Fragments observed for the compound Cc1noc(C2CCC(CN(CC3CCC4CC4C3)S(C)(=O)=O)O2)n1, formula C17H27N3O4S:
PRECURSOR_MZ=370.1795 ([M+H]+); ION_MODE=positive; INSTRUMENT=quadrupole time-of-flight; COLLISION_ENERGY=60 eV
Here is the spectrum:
  138.1277[21%]
  111.0549[15%]
  109.1016[33%]
  107.0853[16%]
  100.0760[30%]
  93.0334[17%]
  83.0496[27%]
  82.0654[16%]
  81.0701[48%]
  79.0544[46%]
  67.0544[100%]
  65.0390[25%]
Ion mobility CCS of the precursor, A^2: 186.3
